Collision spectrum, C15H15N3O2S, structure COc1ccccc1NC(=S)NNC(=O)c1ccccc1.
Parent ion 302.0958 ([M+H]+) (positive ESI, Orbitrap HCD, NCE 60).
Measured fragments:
Big peaks: 105.0332 [C7H5O+], 151.0086 [C7H5NOS+], 59.0237 [CH3N2O+] | Mid-size peaks: 95.0489 [C6H7O+], 137.0708 [C7H9N2O+], 62.0182, 109.0520 [C6H7NO+], 105.0445 [C6H5N2+], 122.0599 [C7H8NO+], 124.0756 [C7H10NO+], 79.0539 [C6H7+], 46.9948 [CH3S+], 166.0323 [C8H8NOS+], 92.0492 [C6H6N+], 119.0602 [C7H7N2+], 77.0384 [C6H5+]
